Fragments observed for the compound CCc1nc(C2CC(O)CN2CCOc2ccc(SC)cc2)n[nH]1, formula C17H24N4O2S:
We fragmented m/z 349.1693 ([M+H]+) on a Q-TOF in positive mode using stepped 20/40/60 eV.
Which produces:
>30% at m/z 349.170, 252.106.
5-30% at m/z 234.096, 113.084, 98.069, 96.081, 94.066.
<5% at m/z 331.159, 209.140, 167.053, 124.088, 120.058.
Collision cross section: 183.9
